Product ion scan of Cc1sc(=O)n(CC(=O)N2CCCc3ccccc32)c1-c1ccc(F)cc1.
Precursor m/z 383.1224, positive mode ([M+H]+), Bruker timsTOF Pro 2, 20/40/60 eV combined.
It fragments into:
strong (>30%): 194.0442 222.0392 250.0341
medium (5-30%): 123.0610 133.0452 134.0525 152.0098 167.0332 196.0408
Ion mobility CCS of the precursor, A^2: 178.4
